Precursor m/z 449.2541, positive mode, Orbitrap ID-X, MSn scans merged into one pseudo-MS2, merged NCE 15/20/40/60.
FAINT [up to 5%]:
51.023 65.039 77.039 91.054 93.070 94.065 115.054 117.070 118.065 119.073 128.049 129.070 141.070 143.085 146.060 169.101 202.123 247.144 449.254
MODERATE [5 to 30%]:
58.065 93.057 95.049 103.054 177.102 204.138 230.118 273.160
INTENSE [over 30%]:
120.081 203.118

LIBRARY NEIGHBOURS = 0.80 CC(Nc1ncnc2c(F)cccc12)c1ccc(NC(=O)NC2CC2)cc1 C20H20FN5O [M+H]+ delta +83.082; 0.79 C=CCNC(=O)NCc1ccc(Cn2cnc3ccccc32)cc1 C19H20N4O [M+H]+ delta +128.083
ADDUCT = [M+H]+
NEUTRAL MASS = 448.2474
CANDIDATE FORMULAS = C26H32N4O3 (-1.4 ppm), C25H40Cl2F2 (-1.5 ppm), C15H37FN6O6S (-2.5 ppm), C19H38F2O9 (-3.5 ppm), C17H39F2N4O3PS (+4.4 ppm); 56 CHNOPSFCl formulas within 5 ppm
FORMULA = C26H32N4O3
FRAGMENTS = 273.160 C16H21N2O2+, 230.118 C14H16NO2+, 203.118 C12H15N2O+, 177.102 C10H13N2O+, 120.081 C8H10N+, 103.054 C8H7+, 93.057 C6H7N+, 58.065 C3H8N+
DIAGNOSTIC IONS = 77.039 = phenyl
SMILES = CC(NC(=O)N1CC(c2ccccc2)C2COCCC21)c1ccc(NC(=O)NC2CC2)cc1
